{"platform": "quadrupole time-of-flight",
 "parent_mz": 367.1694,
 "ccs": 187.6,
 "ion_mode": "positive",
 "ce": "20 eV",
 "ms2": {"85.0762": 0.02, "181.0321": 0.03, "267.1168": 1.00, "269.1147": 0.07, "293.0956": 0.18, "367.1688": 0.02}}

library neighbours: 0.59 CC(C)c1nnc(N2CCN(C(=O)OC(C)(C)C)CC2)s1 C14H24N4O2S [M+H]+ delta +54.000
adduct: [M+H]+
candidate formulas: C18H26N2O4S (+2.2 ppm), C9H25F3N8S2 (+7.0 ppm), C15H22N6O5 (-8.3 ppm), C11H18F4N10 (-8.4 ppm), C16H25F3N2O2S (+8.8 ppm); 76 CHNOPSFCl formulas within 10 ppm
formula: C18H26N2O4S
smiles: CC(C)COC(=O)N1CCN(S(=O)(=O)c2ccc3c(c2)CCC3)CC1
name: 2-methylpropyl 4-(2,3-dihydro-1H-indene-5-sulfonyl)piperazine-1-carboxylate
